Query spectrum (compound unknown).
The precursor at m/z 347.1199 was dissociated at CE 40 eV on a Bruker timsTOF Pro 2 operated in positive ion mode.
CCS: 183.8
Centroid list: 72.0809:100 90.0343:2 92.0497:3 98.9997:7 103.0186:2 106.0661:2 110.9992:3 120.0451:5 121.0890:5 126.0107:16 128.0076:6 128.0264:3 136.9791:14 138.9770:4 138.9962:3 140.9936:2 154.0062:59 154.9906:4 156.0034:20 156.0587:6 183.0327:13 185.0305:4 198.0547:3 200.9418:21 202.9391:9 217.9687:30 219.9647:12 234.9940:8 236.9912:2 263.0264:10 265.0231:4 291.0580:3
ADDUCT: [M+H]+
FORMULA: C15H23ClN2O3S
NAME: N-tert-butyl-4-chloro-3-(diethylsulfamoyl)benzamide
SMILES: CCN(CC)S(=O)(=O)c1cc(C(=O)NC(C)(C)C)ccc1Cl
